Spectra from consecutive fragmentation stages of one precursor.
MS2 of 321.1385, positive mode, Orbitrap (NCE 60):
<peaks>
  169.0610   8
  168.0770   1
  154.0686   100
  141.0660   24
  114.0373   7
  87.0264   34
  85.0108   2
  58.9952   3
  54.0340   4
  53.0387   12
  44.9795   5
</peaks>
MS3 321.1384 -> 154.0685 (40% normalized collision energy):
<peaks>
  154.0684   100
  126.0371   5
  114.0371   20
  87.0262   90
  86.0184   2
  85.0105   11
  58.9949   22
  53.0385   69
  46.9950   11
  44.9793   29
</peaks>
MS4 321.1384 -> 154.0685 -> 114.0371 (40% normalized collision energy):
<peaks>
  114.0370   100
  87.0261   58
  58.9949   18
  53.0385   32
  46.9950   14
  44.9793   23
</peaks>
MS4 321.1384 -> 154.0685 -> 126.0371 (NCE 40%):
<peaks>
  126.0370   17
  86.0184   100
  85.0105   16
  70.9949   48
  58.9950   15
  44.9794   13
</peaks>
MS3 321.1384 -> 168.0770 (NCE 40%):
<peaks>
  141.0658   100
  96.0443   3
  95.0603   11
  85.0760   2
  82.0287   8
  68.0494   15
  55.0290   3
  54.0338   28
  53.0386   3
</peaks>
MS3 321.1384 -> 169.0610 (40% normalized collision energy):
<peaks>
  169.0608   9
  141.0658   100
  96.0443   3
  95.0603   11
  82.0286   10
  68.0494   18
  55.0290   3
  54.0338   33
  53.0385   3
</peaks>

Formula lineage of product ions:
C15H21N4O2S+ -(C7H9N3O2)-> C8H12NS+ -(C3H4)-> C5H8NS+
C15H21N4O2S+ -(C7H9N3O2)-> C8H12NS+ -(C2H4)-> C6H8NS+
C15H21N4O2S+ -(C8H11NS)-> C7H10N3O2+
Precursor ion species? [M+H]+
Proposed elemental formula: C15H20N4O2S
What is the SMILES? Cc1nc(C(=O)NC(C)(C)c2nc(C)c(C)s2)c(=O)[nH]c1C
